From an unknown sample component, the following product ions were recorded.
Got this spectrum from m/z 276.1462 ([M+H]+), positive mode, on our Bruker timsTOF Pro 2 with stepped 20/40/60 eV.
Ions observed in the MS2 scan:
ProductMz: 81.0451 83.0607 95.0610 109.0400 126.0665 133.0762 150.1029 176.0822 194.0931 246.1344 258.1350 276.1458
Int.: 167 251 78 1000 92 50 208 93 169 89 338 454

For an [M+H]+ ion, the uncharged species has mass 276.1462 - 1.0073 = 275.1389 Da.
Within 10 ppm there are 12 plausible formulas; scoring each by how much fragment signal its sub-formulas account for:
C10H18FN5O3 -1.6 ppm, 68%
C13H17N5O2 +2.5 ppm, 93%
C11H22N3O3P -3.5 ppm, 71%
C8H18ClN9 +5.6 ppm, 68%
Given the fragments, C13H17N5O2 is the most plausible formula (+2.5 ppm; RDBE 8).
Formulas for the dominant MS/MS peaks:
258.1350 C13H16N5O+, loss of water (H2O)
194.0931 C9H12N3O2+, loss of C4H6N2
150.1029 C8H12N3+, loss of C5H6N2O2
109.0400 C5H5N2O+, loss of C8H13N3O
83.0607 C4H7N2+, loss of C9H11N3O2
Bond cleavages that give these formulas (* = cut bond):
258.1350 *CCC(NC(=O)c1cncn1C)C(*)c1cnn(C)c1
109.0400 *C(=O)c1cncn1C
Match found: C13H17N5O2 / n1(C)cc(C2OCCC2NC(=O)c2cncn2C)cn1
